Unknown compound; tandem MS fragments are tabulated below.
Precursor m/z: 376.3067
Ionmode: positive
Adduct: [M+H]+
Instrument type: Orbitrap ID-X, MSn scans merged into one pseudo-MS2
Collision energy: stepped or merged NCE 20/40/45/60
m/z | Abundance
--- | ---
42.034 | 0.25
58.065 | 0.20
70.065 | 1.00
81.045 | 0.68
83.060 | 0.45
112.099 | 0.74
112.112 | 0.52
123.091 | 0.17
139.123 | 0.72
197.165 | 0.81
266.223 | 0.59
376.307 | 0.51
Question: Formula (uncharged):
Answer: C21H37N5O
Question: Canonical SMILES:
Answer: CC(C(=O)N1CCCCCC1)N1CCCN(Cc2nccn2C(C)C)CC1
